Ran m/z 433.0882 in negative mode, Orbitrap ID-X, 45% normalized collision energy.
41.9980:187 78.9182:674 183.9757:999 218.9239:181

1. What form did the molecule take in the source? [M-H]-
2. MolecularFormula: C19H23BrN4O3
3. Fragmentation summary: 78.9182 Br-, 41.9980 CNO-
4. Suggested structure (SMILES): COc1nn(C)cc1C(=O)N1CCC(C(=O)Nc2ccc(Br)c(C)c2)CC1
